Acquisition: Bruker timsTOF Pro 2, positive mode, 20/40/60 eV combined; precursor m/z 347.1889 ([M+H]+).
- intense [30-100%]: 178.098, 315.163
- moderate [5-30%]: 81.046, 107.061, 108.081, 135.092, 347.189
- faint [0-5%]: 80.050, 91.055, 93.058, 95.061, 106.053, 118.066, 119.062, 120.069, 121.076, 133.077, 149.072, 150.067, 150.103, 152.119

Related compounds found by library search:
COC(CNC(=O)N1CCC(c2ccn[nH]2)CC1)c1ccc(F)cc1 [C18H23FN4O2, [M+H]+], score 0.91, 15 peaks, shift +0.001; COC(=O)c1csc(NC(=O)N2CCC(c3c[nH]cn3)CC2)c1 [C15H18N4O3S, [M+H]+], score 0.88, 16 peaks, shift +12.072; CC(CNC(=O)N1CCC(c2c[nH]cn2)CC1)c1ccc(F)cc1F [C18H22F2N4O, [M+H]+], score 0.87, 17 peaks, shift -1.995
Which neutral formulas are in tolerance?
C15H24F2N4O3 (-0.1 ppm), C18H23FN4O2 (+3.2 ppm), C13H29F2N2O4P (-4.8 ppm), C13H24ClFN8 (+5.7 ppm), C16H31N2O2PS (-8.0 ppm); 42 CHNOPSFCl formulas within 10 ppm
Formula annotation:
C18H23FN4O2
Structure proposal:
COC(CNC(=O)N1CCC(c2c[nH]cn2)CC1)c1ccc(F)cc1
